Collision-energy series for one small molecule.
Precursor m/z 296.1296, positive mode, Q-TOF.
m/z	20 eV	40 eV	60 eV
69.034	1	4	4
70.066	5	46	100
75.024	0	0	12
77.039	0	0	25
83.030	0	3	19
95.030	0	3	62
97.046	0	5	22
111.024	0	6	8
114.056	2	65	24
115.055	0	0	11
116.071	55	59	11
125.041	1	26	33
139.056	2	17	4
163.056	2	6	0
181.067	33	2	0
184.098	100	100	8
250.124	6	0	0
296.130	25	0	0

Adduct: [M+H]+
Fragments: 181.067 C10H10FO2+, 139.056 C8H8FO+, 125.041 C7H6FO+, 116.071 C5H10NO2+, 115.055 C9H7+, 114.056 C5H8NO2+, 97.046 C6H6F+, 95.030 C6H4F+
Formula: C15H18FNO4
Smiles: O=C(O)C1CCCN1C(=O)CCCOc1ccccc1F
